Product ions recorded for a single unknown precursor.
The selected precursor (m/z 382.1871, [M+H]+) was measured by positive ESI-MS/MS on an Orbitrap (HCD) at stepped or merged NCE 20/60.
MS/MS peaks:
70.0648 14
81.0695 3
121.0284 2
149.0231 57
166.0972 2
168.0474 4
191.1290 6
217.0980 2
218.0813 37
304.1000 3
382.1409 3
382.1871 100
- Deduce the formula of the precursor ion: C20H24N5O3+
- What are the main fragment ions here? 218.0813 C12H12NO3+, 191.1290 C10H15N4+, 149.0231 C8H5O3+, 70.0648 C4H8N+
- Label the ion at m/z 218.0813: C12H12NO3+
- Which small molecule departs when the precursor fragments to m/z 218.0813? C8H12N4
- What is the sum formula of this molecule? C20H23N5O3
- From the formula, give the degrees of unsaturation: 12
- In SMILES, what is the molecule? CCC1CN2C=NC(N3CCN(C(=O)c4ccc5c(c4)OCO5)CC3)=CC2=N1
